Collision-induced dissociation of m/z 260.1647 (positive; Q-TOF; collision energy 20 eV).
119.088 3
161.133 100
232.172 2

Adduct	[M+H-NH3]+
Formula	C16H24N2O2
Precursor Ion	C16H22NO2+
Smiles	CC(C)Cc1ccc(C(C)C(=O)NC(C)C(N)=O)cc1
